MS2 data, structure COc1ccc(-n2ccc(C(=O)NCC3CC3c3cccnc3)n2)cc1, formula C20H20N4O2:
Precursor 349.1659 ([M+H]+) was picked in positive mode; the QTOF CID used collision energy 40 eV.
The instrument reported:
**>30%** 130.0659	201.0668
**5-30%** 115.0549	117.0579	132.0815	142.0534	158.0483
**<5%** 120.0818	173.0719
CCS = 195.8
